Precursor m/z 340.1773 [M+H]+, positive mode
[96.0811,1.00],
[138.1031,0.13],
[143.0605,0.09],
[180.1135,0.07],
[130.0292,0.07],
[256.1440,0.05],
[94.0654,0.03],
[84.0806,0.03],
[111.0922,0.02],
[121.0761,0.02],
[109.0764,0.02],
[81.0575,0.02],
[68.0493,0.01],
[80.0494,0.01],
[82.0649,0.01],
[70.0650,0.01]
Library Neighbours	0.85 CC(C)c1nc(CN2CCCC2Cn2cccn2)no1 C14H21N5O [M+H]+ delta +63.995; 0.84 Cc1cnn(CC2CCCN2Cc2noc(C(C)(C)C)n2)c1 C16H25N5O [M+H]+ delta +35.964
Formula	C18H21N5O2
Diagnostic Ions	84.0806 = tetrahydropyridinium (piperidine type)
Smiles	Cc1nc(CN2CCCC(N(C)C(=O)c3ccc(C#N)cc3)C2)no1
Name	4-cyano-N-methyl-N-{1-[(5-methyl-1,2,4-oxadiazol-3-yl)methyl]piperidin-3-yl}benzamide
Instrument	Bruker timsTOF Pro 2
Collision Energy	40 eV
Ccs	186.8
